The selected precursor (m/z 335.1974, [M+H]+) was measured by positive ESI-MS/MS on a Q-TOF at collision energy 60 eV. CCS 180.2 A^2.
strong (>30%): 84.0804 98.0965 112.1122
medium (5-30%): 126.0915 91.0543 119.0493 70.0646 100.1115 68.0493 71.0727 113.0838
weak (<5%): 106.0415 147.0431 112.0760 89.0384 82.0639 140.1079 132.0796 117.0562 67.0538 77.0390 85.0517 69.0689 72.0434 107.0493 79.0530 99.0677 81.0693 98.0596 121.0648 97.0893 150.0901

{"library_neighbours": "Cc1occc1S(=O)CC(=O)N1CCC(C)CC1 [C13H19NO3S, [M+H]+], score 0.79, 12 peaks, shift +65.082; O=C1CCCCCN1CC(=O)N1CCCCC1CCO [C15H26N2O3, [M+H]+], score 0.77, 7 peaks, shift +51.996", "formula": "C18H26N2O4", "precursor_ion": "C18H27N2O4+", "smiles": "CC1CCN(C(=O)COc2ccc(CC(=O)NCCO)cc2)CC1"}
